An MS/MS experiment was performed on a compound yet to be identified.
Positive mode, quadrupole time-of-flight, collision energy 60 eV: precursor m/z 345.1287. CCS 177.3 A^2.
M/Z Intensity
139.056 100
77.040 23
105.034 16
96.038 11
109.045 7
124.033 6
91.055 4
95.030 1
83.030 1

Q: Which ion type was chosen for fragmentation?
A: [M+H]+
Q: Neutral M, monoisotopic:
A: 344.1206
Q: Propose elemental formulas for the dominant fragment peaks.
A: 139.056 C8H8FO+; 109.045 C7H6F+; 96.038 C6H5F+
Q: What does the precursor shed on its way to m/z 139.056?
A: C7H14N2O3S
Q: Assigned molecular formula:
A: C15H21FN2O4S
Q: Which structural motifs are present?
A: methoxy, urea, benzene ring, aryl fluoride
Q: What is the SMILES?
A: O=C(NCC1CCS(=O)(=O)C1)N(C)Cc1ccc(OC)c(F)c1
Q: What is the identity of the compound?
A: 3-[(1,1-dioxo-1lambda6-thiolan-3-yl)methyl]-1-[(3-fluoro-4-methoxyphenyl)methyl]-1-methylurea
